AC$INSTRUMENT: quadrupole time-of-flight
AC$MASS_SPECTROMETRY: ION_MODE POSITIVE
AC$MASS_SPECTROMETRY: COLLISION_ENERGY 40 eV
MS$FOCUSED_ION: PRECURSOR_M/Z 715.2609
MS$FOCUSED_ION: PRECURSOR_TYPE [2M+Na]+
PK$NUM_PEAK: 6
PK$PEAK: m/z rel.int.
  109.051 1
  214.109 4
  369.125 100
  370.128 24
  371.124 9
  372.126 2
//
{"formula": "C18H22N2O3S"}
